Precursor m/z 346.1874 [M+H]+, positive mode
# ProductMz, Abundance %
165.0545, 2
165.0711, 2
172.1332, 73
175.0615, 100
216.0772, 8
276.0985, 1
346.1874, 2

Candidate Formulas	C17H23N5O3 (+0.1 ppm), C14H27ClF3N3O (+1.9 ppm), C12H26F3N5OS (-2.6 ppm); 19 CHNOPSFCl formulas within 5 ppm
Formula	C17H23N5O3
Smiles	Cc1cc2nccc(NC(=O)N3CC(C)OC4(CCOCC4)C3)n2n1
Instrument	Orbitrap ID-X
Collision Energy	NCE 20
